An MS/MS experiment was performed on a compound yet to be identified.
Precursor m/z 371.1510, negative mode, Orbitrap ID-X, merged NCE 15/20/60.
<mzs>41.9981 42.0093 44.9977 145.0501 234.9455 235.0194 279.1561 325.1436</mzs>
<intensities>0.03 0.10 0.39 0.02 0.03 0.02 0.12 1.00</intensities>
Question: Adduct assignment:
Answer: [M+HCOO]-
Question: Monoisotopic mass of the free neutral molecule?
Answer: 326.1525
Question: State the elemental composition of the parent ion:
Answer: C14H23N6O4S-
Question: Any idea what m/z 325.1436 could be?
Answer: C13H21N6O2S-
Question: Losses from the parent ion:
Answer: CH2O2 (formic acid from the adduct) to 325.1436
Question: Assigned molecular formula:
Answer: C13H22N6O2S
Question: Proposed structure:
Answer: O=C(CCCCC1SCC2NC(=O)NC21)NCCCN=[N+]=[N-]
Question: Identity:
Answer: N-(3-Azidopropyl)biotinamide
